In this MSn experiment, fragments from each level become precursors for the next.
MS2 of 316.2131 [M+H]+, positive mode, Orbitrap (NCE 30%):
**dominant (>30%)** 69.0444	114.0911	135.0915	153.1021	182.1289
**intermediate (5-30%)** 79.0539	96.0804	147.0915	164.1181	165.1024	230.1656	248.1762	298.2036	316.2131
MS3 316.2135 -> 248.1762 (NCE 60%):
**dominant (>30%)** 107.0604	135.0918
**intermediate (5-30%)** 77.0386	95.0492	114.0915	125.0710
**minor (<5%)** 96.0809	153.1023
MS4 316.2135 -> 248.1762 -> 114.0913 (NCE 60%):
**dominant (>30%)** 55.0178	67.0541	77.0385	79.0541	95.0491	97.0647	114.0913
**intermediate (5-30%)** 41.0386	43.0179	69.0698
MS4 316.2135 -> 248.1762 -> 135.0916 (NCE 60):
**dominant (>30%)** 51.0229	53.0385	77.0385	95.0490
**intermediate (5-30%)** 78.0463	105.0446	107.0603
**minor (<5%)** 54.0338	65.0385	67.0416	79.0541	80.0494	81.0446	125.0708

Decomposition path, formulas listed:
C17H26N5O+ -(C3H4N2)-> C14H22N3O+ -(C8H10N2)-> C6H12NO+
C17H26N5O+ -(C3H4N2)-> C14H22N3O+ -(C6H11NO)-> C8H11N2+
Q: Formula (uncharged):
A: C17H25N5O
Q: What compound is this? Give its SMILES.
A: OC1CC(Cn2cccn2)CC1NCc1cc(C2CCC2)[nH]n1
Q: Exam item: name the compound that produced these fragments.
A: rac-(1R,2R)-2-{[(5-cyclobutyl-1H-pyrazol-3-yl)methyl]amino}-4-[(1H-pyrazol-1-yl)methyl]cyclopentan-1-ol
